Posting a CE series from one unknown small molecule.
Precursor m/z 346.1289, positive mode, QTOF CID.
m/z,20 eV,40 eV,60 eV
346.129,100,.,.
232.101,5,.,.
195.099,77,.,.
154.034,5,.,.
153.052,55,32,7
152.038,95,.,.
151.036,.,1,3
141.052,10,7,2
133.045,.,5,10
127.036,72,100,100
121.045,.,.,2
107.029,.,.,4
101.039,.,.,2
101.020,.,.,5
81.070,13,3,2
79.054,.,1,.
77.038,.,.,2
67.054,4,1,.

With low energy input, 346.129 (C16H22F2NO3S+) is the prominent product ion; with high energy input, 127.036 (C7H5F2+) is.
{"adduct": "[M+H]+", "fragments": "195.099 C12H13F2+, 153.052 C9H7F2+, 152.038 C4H10NO3S+, 127.036 C7H5F2+, 81.070 C6H9+", "formula": "C16H21F2NO3S", "smiles": "C1CCCC1(CNC(=O)CS(=O)(=O)CC)c1c(F)cccc1F"}
